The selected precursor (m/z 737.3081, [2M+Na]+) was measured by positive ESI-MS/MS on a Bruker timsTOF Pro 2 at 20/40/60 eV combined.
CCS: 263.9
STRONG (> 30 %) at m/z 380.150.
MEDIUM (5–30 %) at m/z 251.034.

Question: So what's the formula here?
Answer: C18H20FN5O2
Question: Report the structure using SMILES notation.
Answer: N#Cc1c(F)cccc1-n1ccc(NC(=O)N2CCC(CCO)CC2)n1
